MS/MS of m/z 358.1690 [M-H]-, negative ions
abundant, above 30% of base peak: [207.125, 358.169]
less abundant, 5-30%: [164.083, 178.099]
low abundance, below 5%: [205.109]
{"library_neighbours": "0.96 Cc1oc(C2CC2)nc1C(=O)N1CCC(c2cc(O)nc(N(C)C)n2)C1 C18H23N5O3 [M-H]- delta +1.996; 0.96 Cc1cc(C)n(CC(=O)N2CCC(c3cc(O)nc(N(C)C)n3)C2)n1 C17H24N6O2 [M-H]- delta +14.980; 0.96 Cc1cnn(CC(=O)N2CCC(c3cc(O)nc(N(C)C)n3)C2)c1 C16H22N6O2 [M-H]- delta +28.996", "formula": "C18H22FN5O2", "smiles": "n1cc(F)cc(CCC(=O)N2CCC(c3cc(O)nc(N(C)C)n3)C2)c1", "name": "1-{3-[2-(dimethylamino)-6-hydroxypyrimidin-4-yl]pyrrolidin-1-yl}-3-(5-fluoropyridin-3-yl)propan-1-one", "instrument": "Bruker timsTOF Pro 2", "collision_energy": "stepped 20/40/60 eV", "ccs": "194.9"}
